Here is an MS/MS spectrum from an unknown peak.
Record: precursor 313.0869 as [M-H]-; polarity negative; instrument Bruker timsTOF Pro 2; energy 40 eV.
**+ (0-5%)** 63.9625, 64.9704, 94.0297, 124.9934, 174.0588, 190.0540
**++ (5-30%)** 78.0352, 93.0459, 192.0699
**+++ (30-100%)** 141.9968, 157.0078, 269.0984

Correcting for [M-H]-, the parent compound comes out at 313.0869 + 1.0073 = 314.0942 Da.
Accurate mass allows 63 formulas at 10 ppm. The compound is C13H18N2O5S (+1.7 ppm, 6 rings plus double bonds).
Product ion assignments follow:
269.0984 C12H17N2O3S-, loss of carbon dioxide (CO2)
192.0699 C7H14NO3S-, loss of C6H3NO2
190.0540 C7H12NO3S-, loss of C6H5NO2
174.0588 C7H12NO2S-, loss of C6H5NO3
157.0078 C5H5N2O2S-, loss of C8H12O3
141.9968 C5H4NO2S-, loss of C8H13NO3
94.0297 C5H4NO-, loss of C8H13NO4S
78.0352 C5H4N-, loss of C8H13NO5S
64.9704 HO2S-, loss of C13H16N2O3
Answer: C13H18N2O5S, O1CCC(CNS(=O)(=O)c2ccc(C(=O)O)nc2)C1(C)C
